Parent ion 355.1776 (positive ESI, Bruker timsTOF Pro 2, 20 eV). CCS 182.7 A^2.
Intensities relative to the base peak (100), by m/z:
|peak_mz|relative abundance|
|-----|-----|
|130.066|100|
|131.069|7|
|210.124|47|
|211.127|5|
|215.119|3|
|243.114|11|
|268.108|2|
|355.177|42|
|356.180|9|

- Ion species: [M+H]+
- Which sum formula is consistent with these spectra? C19H22N4O3
- Please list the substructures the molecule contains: amide; benzene ring; indole; morpholine
- Suggested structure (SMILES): CC(C)c1nnc(C2COCCN2C(=O)Cn2ccc3ccccc32)o1
